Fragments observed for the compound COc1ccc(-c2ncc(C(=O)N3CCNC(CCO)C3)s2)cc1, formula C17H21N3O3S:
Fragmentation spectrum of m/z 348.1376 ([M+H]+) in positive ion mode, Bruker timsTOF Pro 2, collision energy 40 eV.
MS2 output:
peakList = [(133.0532, 6), (190.0330, 100), (218.0281, 25)]
Collision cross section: 193.4
